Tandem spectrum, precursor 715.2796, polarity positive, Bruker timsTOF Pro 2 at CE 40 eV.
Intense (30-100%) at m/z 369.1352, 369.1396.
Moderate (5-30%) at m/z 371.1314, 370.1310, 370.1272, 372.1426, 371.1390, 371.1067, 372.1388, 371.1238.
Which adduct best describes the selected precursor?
[2M+Na]+
Formula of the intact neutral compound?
C19H23ClN2O2
